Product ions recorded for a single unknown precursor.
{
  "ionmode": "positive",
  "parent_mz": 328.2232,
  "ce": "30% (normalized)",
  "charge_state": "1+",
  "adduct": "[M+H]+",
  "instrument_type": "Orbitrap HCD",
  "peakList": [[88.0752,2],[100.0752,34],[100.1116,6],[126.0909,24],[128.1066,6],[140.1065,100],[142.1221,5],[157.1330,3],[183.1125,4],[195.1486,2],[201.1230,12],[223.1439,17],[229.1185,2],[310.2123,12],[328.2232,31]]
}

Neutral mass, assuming [M+H]+: 328.2232 - 1.0073 = 327.2159 Da.
5 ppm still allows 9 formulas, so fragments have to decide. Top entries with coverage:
C16H29N3O4 +0.4 ppm, 100%
C14H31F2N3OS +1.0 ppm, 35%
C9H29N9O2S -1.7 ppm, 43%
C11H30ClN7O2 +3.0 ppm, 11%
C10H30N7O3P +3.5 ppm, 33%
Consensus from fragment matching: C16H29N3O4 (+0.4 ppm error, RDBE 4).
Working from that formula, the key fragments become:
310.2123 C16H28N3O3+, loss of water (H2O)
223.1439 C12H19N2O2+, loss of C4H11NO2
201.1230 C9H17N2O3+, loss of C7H13NO
140.1065 C8H14NO+, loss of C8H16N2O3
126.0909 C7H12NO+, loss of C9H18N2O3
100.1116 C6H14N+, loss of C10H16N2O4
100.0752 C5H10NO+, loss of C11H20N2O3; methylene-morpholinium
Pieces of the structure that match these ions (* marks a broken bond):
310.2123 *C(C)(CNC(=O)C(=O)N1CCC(C)CC1)CN1CCOCC1
223.1439 *CC(*)(C)CNC(=O)C(=O)N1CCC(C)CC1
201.1230 *C(=O)NCC(C)(O)CN1CCOCC1
140.1065 *CC(*)(C)CN1CCOCC1
Correct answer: CC1CCN(C(=O)C(=O)NCC(C)(O)CN2CCOCC2)CC1 with formula C16H29N3O4
